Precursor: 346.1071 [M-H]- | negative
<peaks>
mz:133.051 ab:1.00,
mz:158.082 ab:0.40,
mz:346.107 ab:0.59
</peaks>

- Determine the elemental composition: C16H18ClN5O2
- Major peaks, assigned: 133.051 C6H5N4-
- Tentative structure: n1c(C)nc2ccc(NCc3cc(Cl)c(OCC)c(OC)c3)nn12
- Instrument: Orbitrap ID-X
- Energy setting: 20% (normalized)
